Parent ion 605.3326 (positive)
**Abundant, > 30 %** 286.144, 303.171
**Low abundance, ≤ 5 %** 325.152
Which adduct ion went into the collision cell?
[2M+H]+
Which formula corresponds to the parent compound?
C17H22N2O3
Which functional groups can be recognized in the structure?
amide; benzene ring
2D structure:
NC(=O)C1CCCCC1NC(=O)C1CCOc2ccccc21
Which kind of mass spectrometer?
Bruker timsTOF Pro 2
Collision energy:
20 eV
CCS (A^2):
238.4
